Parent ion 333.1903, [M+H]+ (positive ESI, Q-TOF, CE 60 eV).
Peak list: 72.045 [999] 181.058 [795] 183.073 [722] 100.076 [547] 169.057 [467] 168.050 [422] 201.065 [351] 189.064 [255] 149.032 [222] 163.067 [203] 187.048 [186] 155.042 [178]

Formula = C15H23F3N4O
Smiles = CCN(CC)C(=O)N(C)CC1CCc2nc(C(F)(F)F)cn2C1
Name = 3,3-diethyl-1-methyl-1-{[2-(trifluoromethyl)-5H,6H,7H,8H-imidazo[1,2-a]pyridin-6-yl]methyl}urea
